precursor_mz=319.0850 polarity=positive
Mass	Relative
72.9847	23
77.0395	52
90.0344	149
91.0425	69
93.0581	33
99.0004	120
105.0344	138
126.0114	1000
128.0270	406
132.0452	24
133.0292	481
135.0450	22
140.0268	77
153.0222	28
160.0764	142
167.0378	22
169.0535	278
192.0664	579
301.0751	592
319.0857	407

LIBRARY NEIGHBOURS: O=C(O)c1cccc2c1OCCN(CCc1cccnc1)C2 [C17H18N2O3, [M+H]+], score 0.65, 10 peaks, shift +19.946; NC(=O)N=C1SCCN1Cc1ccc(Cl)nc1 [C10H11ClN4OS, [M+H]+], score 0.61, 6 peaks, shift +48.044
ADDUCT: [M+H]+
FORMULA: C16H15ClN2O3
DIAGNOSTIC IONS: 105.0344 = benzoyl, 77.0395 = phenyl
GROUPS: carboxylic acid; tertiary amine; benzene ring; pyridine; aryl chloride
SMILES: O=C(O)c1cccc2c1OCCN(Cc1cncc(Cl)c1)C2
INSTRUMENT: Bruker timsTOF Pro 2
COLLISION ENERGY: 20/40/60 eV combined
CCS: 174.2
